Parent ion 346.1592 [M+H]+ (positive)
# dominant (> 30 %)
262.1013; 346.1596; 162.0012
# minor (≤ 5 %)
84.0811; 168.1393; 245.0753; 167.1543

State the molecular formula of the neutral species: C18H23N3O2S
Q: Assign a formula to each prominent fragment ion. 262.1013 C13H16N3OS+; 162.0012 C8H4NOS+; 84.0811 C5H10N+
Can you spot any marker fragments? 84.0811 = tetrahydropyridinium (piperidine type)
Tentative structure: CC(C)CC(=O)N1CCC(NC(=O)c2ccc3ncsc3c2)CC1
Instrument: Bruker timsTOF Pro 2
CE: 20 eV
CCS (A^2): 189.5
